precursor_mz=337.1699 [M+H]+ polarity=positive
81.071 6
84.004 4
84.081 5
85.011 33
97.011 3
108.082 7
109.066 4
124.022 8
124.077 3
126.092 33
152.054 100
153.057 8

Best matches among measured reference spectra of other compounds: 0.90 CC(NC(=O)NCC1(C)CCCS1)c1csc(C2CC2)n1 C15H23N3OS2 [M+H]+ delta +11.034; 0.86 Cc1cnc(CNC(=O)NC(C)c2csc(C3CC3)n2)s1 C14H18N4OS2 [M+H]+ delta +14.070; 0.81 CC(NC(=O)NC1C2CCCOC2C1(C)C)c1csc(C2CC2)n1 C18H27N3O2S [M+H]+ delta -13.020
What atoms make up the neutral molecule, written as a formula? C16H24N4O2S
Key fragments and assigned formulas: 152.054 C8H10NS+, 126.092 C7H12NO+, 124.022 C6H6NS+, 108.082 C7H10N+, 81.071 C6H9+
Notable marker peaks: 84.081 = tetrahydropyridinium (piperidine type)
Predicted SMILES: CC(NC(=O)N1CCCC(CC(N)=O)C1)c1csc(C2CC2)n1
Instrument: Bruker timsTOF Pro 2
Collision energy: 60 eV
CCS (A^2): 178.3
